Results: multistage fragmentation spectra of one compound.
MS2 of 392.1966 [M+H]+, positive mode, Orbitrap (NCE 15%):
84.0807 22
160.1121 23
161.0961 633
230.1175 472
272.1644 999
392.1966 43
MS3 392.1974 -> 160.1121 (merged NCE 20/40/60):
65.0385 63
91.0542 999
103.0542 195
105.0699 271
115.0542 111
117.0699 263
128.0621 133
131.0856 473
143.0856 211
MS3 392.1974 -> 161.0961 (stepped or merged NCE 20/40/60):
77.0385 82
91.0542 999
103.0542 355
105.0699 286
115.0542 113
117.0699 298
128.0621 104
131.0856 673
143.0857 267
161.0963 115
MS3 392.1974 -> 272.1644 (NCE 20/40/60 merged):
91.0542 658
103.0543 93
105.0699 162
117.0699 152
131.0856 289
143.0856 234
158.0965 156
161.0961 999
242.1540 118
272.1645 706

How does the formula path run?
C23H26N3O3+ -(C12H12N2O3)-> C11H14N+
C23H26N3O3+ -(C12H13N3O2)-> C11H13O+
C23H26N3O3+ -(C6H4N2O)-> C17H22NO2+
- What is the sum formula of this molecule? C23H25N3O3
- Canonical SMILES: N#Cc1cccnc1OC1CCN(C(=O)C2(c3ccccc3)CCOCC2)CC1
